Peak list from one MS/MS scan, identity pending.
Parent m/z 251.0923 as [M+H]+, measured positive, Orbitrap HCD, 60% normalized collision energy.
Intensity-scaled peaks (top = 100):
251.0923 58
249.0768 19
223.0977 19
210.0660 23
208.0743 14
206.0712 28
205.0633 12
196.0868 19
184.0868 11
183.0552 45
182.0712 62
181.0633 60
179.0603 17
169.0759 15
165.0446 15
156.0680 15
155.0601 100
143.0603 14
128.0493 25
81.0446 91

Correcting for [M+H]+, the parent compound comes out at 251.0923 - 1.0073 = 250.0850 Da.
Of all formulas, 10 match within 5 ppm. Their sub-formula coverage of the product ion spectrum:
C14H10N4O -1.7 ppm, 100%
C6H12ClFN8 -2.9 ppm, 59%
C9H10F4N4 +3.5 ppm, 37%
C7H7FN10 +4.4 ppm, 71%
Unlike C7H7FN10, C14H10N4O can explain m/z 206.0712, namely as C13H8N3+.
Taking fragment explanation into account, C14H10N4O ranks highest (-1.7 ppm; RDBE 12).
Fragment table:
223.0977 C13H11N4+, loss of carbon monoxide (CO)
210.0660 C12H8N3O+, loss of acetonitrile (C2H3N)
208.0743 C12H8N4+, loss of C2H3O
206.0712 C13H8N3+, loss of CH3NO
196.0868 C12H10N3+, loss of C2HNO
182.0712 C11H8N3+, loss of C3H3NO
181.0633 C11H7N3+, loss of C3H4NO
Likely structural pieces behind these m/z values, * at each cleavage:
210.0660 *c1[nH]c(=O)c(*)cc1-c1ccc2nccn2c1
What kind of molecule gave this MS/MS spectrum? Bipyridines and oligopyridines
Answer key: Olprinone (C14H10N4O); SMILES Cc1[nH]c(=O)c(C#N)cc1-c1ccc2nccn2c1
